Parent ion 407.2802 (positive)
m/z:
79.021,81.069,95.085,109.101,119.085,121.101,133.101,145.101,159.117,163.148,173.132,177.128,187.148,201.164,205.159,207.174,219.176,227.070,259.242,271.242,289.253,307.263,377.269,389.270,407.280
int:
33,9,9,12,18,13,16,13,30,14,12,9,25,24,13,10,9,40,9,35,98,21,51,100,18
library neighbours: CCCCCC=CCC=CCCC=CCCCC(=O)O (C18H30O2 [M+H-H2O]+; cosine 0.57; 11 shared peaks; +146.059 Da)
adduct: [M+H-2H2O]+
candidate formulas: C19H39N8O2P (+1.6 ppm), C24H42O7 (+2.3 ppm), C18H38N10OS (-2.3 ppm), C18H44ClN6O2P (-2.6 ppm), C20H41F3N4OS (-2.9 ppm); 31 CHNOPSFCl formulas within 5 ppm
formula: C24H42O7
rdbe: 4
class: Diterpenoids
smiles: CC(CCOC(=O)CCC(=O)O)CCC1(C)C(C)CCC2(C)C1CC(O)C(O)C2(C)O
instrument: Orbitrap ID-X
collision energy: 20% (normalized)
